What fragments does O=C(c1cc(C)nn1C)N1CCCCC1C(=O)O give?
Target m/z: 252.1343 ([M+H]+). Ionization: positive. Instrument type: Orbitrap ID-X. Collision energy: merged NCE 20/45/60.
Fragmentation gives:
m/z 42.0338=0.02 C2H4N+ | 54.0338=0.06 C3H4N+ | 56.0494=0.12 C3H6N+ | 69.0696=0.09 C5H9+ | 84.0806=0.26 C5H10N+ | 97.0759=0.09 C5H9N2+ | 112.0754=0.03 C6H10NO+ | 123.0551=0.70 C6H7N2O+ | 125.0708=0.02 C6H9N2O+ | 128.0704=0.10 C6H10NO2+ | 141.0658=0.07 | 208.1445=0.02 C11H18N3O+ | 252.1342=1.00 C12H18N3O3+.
